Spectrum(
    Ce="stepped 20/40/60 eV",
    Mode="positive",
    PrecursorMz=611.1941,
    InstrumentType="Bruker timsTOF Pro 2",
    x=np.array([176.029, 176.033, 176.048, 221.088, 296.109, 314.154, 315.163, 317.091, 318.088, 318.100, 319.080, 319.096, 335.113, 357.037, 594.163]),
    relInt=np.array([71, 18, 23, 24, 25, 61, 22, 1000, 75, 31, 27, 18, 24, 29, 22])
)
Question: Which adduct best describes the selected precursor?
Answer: [2M+Na]+
Question: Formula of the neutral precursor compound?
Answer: C14H15FN2O4
Question: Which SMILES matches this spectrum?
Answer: N1(C(=O)c2ccc3c(c2)NC(=O)CO3)CC(F)CC1CO
